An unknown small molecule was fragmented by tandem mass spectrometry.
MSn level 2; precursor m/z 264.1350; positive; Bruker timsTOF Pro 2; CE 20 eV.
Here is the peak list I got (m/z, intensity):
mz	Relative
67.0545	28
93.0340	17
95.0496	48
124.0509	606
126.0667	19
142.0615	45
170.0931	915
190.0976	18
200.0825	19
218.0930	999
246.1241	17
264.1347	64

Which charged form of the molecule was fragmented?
[M+H]+
Give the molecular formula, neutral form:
C13H17N3O3
Name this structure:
ethyl 3-(cyclopent-3-ene-1-amido)-1-methyl-1H-pyrazole-4-carboxylate
Structural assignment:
CCOC(=O)c1cn(C)nc1NC(=O)C1CC=CC1
